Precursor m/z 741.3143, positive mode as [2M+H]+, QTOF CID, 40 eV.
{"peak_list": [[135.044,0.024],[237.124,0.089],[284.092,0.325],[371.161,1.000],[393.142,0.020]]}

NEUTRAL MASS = 370.1529
FORMULA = C20H22N2O5
NAME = 2-(furan-2-yl)-N-[2-methoxy-5-(morpholine-4-carbonyl)phenyl]cyclopropane-1-carboxamide
SMILES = COc1ccc(C(=O)N2CCOCC2)cc1NC(=O)C1CC1c1ccco1
